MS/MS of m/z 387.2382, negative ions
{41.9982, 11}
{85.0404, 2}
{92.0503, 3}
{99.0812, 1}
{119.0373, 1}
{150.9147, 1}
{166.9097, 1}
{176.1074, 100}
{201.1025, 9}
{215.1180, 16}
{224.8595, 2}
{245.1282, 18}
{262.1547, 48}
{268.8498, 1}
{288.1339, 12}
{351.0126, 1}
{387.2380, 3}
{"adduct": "[M-H]-", "formula": "C21H32N4O3", "fragments": "288.1339 C15H18N3O3-; 262.1547 C14H20N3O2-; 245.1282 C14H17N2O2-; 215.1180 C13H15N2O-; 201.1025 C12H13N2O-; 176.1074 C11H14NO-; 92.0503 C6H6N-; 41.9982 CNO-", "diagnostic_ions": "41.9982 = cyanate", "smiles": "CC(C)(C)C(=O)Nc1ccc(C(=O)NCCNC(=O)NC2CCCCC2)cc1", "instrument": "Orbitrap ID-X, MSn scans merged into one pseudo-MS2", "collision_energy": "merged NCE 20/30/40/60"}
